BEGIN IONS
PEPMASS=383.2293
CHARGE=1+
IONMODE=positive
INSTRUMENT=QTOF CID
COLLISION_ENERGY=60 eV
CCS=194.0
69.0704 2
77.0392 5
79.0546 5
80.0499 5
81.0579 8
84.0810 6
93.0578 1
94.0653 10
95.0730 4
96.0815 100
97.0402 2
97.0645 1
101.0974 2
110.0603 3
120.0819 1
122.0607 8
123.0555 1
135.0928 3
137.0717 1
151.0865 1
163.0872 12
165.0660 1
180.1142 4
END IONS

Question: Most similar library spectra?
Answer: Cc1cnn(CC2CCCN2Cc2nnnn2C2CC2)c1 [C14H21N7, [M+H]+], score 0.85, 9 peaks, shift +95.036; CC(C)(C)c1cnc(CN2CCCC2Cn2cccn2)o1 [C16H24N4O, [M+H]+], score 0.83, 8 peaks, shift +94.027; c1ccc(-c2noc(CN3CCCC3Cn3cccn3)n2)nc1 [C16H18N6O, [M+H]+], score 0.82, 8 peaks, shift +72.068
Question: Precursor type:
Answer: [M+H]+
Question: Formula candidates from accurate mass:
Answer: C18H30N4O5 (+1.1 ppm), C18H38O4S2 (+2.3 ppm), C17H34O9 (+4.6 ppm), C14H26N10O3 (+8.1 ppm); 49 CHNOPSFCl formulas within 10 ppm
Question: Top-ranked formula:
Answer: C18H30N4O5
Question: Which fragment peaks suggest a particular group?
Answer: 84.0810 = tetrahydropyridinium (piperidine type)
Question: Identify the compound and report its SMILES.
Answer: COC(CC(C)C)C(=O)NCC1(O)CCN(C(=O)Cc2nonc2C)CC1
